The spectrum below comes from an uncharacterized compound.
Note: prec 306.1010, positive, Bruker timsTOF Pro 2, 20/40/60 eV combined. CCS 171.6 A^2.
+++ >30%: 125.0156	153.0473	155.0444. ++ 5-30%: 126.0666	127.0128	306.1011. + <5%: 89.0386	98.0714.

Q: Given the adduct [M+H]+, what is the neutral mass? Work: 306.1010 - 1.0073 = 305.0937 Da.
For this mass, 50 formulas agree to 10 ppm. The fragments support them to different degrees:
C10H13F2N5O4 +0.5 ppm, 100%
C12H19NO6S +1.4 ppm, 100%
C15H16ClN3O2 +2.0 ppm, 100%
C14H16N3O3P +2.6 ppm, 100%
C13H15N5O2S -3.0 ppm, 100%
No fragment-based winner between C15H16ClN3O2 and C10H13F2N5O4; C15H16ClN3O2 is assigned (+2.0 ppm, RDBE 9).
So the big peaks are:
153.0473 C9H10Cl+, loss of C6H7N3O2
126.0666 C5H8N3O+, loss of C10H9ClO
125.0156 C7H6Cl+, loss of C8H11N3O2; chlorobenzyl
Q: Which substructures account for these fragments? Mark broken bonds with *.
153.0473 *C(C)(C)c1cccc(Cl)c1
126.0666 *Nc1nccn(C)c1=O
The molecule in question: 2-(3-chlorophenyl)-2-methyl-N-(4-methyl-3-oxo-3,4-dihydropyrazin-2-yl)propanamide (C15H16ClN3O2), SMILES Cn1ccnc(NC(=O)C(C)(C)c2cccc(Cl)c2)c1=O.
